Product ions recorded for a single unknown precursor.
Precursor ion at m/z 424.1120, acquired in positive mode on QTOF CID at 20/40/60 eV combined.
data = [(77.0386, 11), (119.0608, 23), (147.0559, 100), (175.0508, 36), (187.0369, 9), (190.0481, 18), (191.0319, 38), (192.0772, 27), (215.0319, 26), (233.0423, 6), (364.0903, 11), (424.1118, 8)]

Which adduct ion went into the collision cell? [M+H]+
Neutral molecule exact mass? 423.1042
Best-matching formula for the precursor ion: C19H17F3N3O5+
Marker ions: 77.0386 = phenyl
Best-fit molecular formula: C19H16F3N3O5
Groups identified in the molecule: carboxylic acid, amide, benzene ring, imidazole, trifluoromethyl
SMILES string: O=C(O)CC(NC(=O)Cn1c(=O)[nH]c2ccccc21)c1ccc(OC(F)(F)F)cc1
